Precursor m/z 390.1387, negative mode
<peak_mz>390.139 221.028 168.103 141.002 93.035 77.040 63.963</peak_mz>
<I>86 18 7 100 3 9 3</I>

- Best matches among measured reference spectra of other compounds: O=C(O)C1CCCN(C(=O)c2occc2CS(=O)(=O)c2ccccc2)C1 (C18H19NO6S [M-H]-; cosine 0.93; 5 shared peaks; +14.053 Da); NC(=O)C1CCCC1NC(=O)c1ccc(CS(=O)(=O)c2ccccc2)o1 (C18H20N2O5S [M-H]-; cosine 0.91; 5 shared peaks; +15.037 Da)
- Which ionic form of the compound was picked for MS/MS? [M-H]-
- Anyone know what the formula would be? C20H25NO5S
- Which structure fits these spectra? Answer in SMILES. O=C(NCC1(O)CCCCCC1)c1occc1CS(=O)(=O)c1ccccc1
- Instrument: Bruker timsTOF Pro 2
- Energy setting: 20/40/60 eV combined
- CCS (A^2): 190.1
